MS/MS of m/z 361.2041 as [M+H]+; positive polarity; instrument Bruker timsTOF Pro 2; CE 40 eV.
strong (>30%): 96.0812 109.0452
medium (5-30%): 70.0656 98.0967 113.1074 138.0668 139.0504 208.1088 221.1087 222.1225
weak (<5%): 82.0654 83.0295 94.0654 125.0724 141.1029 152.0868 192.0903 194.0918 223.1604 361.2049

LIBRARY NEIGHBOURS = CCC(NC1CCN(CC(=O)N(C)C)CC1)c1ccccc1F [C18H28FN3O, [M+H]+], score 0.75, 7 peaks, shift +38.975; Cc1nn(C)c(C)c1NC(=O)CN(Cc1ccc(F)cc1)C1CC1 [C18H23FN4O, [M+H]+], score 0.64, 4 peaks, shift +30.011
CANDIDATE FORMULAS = C19H25FN4O2 (+1.9 ppm), C17H30FN2O3P (-2.7 ppm), C13H27F3N4O4 (-4.5 ppm); 52 CHNOPSFCl formulas within 10 ppm
FORMULA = C19H25FN4O2
SMILES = Fc1ccc(CN2CCC(NC(=O)c3c(C)nn(C)c3OC)CC2)cc1
